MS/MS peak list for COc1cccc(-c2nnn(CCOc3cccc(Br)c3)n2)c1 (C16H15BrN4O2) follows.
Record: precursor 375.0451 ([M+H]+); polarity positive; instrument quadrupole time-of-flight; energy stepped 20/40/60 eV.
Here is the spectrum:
375.0454	100
120.0574	69
91.0548	36
198.9763	21
134.0609	20
154.9495	19
92.0621	15
177.0777	13
119.0503	11
149.0715	10
108.0578	4
303.9965	4
